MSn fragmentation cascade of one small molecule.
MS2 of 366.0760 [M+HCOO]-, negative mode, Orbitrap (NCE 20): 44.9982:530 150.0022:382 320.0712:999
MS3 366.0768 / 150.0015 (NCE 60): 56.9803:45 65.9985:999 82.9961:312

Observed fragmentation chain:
C15H16N3O6S-, minus C8H12N2O5 gives C7H4NOS-
Question: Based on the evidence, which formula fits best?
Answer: C14H15N3O4S
Question: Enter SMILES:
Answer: c1(-c2cccs2)cc(C(=O)N2CCC(O)(C(N)=O)CC2)no1
